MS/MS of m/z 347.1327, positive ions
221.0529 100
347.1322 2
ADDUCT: [M+H]+
FORMULA: C17H16F2N4O2
NAME: 1-(2,4-difluorophenyl)-N,5-dimethyl-N-[(5-methyl-1,2-oxazol-3-yl)methyl]-1H-pyrazole-4-carboxamide
SMILES: Cc1cc(CN(C)C(=O)c2cnn(-c3ccc(F)cc3F)c2C)no1
INSTRUMENT: Bruker timsTOF Pro 2
COLLISION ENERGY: 20 eV
